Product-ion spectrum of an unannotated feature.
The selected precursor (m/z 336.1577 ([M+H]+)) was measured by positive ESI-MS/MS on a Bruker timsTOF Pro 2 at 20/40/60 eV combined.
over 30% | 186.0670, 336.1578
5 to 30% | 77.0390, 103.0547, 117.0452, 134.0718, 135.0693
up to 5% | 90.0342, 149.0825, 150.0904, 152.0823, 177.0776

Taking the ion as [M+H]+, the neutral mass is 336.1577 - 1.0073 = 335.1504 Da.
Taking C17H17N7O from the 45 candidates at 10 ppm (+2.9 ppm error, RDBE 13).
Diagnostic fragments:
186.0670 C10H8N3O+, loss of C7H10N4
177.0776 C8H9N4O+, loss of C9H9N3
149.0825 C7H9N4+, loss of C10H9N3O
134.0718 C7H8N3+, loss of C10H10N4O
117.0452 C7H5N2+, loss of C10H13N5O
90.0342 C6H4N+, loss of C11H14N6O
77.0390 C6H5+, loss of C11H13N7O; phenyl
Taken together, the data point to Cc1nn(-c2ccccc2)nc1C(=O)N1CCc2nnc(N)cc2C1 (C17H17N7O).
